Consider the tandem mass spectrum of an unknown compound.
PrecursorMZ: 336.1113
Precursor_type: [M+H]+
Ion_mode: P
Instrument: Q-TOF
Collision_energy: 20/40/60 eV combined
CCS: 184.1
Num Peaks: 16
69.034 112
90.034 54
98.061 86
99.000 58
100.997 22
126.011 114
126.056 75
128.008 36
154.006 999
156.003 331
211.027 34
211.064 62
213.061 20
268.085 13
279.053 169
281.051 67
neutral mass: 335.1037
formula: C16H18ClN3O3
groups: amide; benzene ring; aryl chloride
name: 2-chloro-N-cyclopropyl-4-[2-(cyclopropylformamido)acetamido]benzamide
smiles: O=C(CNC(=O)C1CC1)Nc1ccc(C(=O)NC2CC2)c(Cl)c1
